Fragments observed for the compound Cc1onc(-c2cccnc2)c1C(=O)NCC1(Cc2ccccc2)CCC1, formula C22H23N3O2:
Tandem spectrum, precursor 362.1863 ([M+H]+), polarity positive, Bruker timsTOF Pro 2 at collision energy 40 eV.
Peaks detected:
362.1870	44
334.1558	50
204.0776	52
189.0667	10
187.0513	41
161.0715	4
159.0560	13
147.0560	6
147.0195	4
145.0403	100
131.0861	23
131.0610	5
119.0247	4
117.0705	6
91.0551	49
79.0424	4
Collision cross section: 188.1
